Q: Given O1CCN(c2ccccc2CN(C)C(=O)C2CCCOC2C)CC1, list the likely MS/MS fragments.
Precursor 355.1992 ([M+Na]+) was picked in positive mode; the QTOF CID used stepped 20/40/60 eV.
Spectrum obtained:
> 30 %: [185.071 [C11H9N2O+]]
5–30 %: [91.055 [C7H7+], 114.092 [C6H12NO+], 130.067 [C9H8N+], 355.203 [C19H28N2NaO3+]]
≤ 5 %: [103.054 [C8H7+], 112.076 [C6H10NO+], 130.062 [C7H9NNa+], 142.065, 157.074 [C8H10N2Na+], 187.078 [C12H11O2+], 203.081]
CCS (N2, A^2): 189.2
